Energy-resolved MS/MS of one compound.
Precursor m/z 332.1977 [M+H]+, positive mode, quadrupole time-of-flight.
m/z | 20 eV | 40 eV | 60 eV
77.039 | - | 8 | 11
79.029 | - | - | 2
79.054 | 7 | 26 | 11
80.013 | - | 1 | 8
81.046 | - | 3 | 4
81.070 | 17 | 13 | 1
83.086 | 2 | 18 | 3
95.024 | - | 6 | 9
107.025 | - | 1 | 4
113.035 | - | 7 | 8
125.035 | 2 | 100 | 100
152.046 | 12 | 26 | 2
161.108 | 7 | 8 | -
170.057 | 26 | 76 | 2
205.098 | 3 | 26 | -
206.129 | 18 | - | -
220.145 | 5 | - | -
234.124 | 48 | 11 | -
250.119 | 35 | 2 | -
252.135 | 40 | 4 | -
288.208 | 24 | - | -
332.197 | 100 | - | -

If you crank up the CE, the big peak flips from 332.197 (C18H26N3O3+) to 125.035 (C5H5N2O2+).
1. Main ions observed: 288.208 C17H26N3O+, 252.135 C12H18N3O3+, 250.119 C12H16N3O3+, 234.124 C12H16N3O2+, 206.129 C11H16N3O+, 205.098 C11H13N2O2+, 170.057 C6H8N3O3+, 152.046 C6H6N3O2+
2. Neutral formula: C18H25N3O3
3. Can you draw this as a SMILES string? O=C(Cn1cc(C(=O)OC2(C3CC3)CC2)cn1)NC1CCCCC1
